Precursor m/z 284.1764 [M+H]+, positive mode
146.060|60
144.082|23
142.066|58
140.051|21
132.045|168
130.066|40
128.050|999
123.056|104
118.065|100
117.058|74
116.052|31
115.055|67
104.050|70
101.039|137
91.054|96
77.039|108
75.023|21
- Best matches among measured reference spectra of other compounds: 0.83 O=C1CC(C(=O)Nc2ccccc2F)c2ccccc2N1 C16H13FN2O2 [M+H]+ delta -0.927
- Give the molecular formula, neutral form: C17H21N3O
- Do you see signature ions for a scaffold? 91.054 = benzyl/tropylium; 77.039 = phenyl
- Assigned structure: Cc1cc(C(=O)N2CCCC(C)c3ccccc32)n(C)n1
- MS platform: Bruker timsTOF Pro 2
- Energy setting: 60 eV
- Collision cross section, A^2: 166.8
